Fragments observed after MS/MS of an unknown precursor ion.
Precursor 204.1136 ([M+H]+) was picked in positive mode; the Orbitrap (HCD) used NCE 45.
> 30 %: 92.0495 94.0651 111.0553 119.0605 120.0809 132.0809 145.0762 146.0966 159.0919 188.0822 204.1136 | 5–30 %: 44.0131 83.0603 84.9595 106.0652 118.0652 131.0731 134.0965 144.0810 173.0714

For [M+H]+ the neutral molecule weighs 204.1136 - 1.0073 = 203.1063.
Got 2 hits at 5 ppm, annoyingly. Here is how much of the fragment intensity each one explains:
C11H13N3O +2.3 ppm, 97%
C8H14FN3O2 -3.4 ppm, 21%
Peak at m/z 146.0966: consistent with C10H12N+ from C11H13N3O, impossible for C8H14FN3O2.
The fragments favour C11H13N3O (+2.3 ppm; RDBE 7).
Main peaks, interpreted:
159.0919 C10H11N2+, loss of formamide (or NH3 + CO) (CH3NO)
146.0966 C10H12N+, loss of CH2N2O
132.0809 C9H10N+, loss of C2H4N2O
119.0605 C7H7N2+, loss of C4H7NO
111.0553 C5H7N2O+, loss of C6H7N
Substructures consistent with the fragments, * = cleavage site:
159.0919 *CC(C)C(=N*)c1ccc(N)cc1
119.0605 *N=C(*)c1ccc(N)cc1
111.0553 *C1=NNC(=O)CC1C
Compound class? Aniline and substituted anilines
The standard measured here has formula C11H13N3O and structure CC1CC(=O)NN=C1c1ccc(N)cc1.
Configuration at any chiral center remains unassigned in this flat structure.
